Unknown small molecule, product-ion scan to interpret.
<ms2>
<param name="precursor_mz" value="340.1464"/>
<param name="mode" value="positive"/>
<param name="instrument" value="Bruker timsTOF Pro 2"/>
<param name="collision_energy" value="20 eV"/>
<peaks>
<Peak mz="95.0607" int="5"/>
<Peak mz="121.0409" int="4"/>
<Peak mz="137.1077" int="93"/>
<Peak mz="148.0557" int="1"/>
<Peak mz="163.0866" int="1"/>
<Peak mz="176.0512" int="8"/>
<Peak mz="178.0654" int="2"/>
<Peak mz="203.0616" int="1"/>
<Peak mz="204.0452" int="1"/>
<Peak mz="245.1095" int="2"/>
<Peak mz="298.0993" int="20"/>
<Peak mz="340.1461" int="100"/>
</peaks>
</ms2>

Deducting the [M+H]+ adduct from the precursor gives 340.1464 - 1.0073 = 339.1391 Da.
Taking C19H18FN3O2 from the 51 candidates at 10 ppm (+2.4 ppm error, RDBE 12).
Main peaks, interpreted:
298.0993 C16H13FN3O2+, loss of propene (C3H6)
176.0512 C10H7FNO+, loss of C9H12N2O
137.1077 C8H13N2+, loss of C11H6FNO2
95.0607 C5H7N2+, loss of C14H12FNO2
For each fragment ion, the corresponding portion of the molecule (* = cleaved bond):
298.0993 *N(C(=O)Cc1coc(-c2ccc(F)cc2)n1)c1cccnc1
176.0512 *Cc1coc(-c2ccc(F)cc2)n1
137.1077 *N(c1cccnc1)C(C)C
95.0607 *N(*)c1cccnc1
We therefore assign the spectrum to CC(C)N(C(=O)Cc1coc(-c2ccc(F)cc2)n1)c1cccnc1, a compound of formula C19H18FN3O2.
